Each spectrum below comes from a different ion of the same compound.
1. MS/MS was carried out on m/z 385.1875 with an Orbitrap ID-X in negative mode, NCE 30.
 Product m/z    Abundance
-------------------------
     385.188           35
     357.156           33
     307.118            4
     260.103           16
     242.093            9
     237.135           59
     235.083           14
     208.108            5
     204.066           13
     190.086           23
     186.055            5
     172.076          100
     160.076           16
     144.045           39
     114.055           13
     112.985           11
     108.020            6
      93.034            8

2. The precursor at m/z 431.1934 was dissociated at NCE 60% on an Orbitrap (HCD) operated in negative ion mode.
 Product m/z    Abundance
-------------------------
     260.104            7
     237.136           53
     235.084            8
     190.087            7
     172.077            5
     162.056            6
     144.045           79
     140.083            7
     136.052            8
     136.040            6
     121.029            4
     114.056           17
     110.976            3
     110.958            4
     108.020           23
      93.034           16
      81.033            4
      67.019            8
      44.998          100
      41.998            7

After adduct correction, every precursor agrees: 386.1948 from 385.1875 as [M-H]-, 386.1952 from 431.1934 as [M+HCOO]-.
{"formula": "C20H26N4O4", "fragments": "from the [M-H]- precursor, 357.156 C18H21N4O4-; 237.135 C11H17N4O2-; 190.086 C11H12NO2-; 172.076 C11H10NO-; 144.045 C9H6NO-", "smiles": "CCOc1ccccc1C(=O)N1CCCC1C(=O)Nc1cnn(CCOC)c1"}
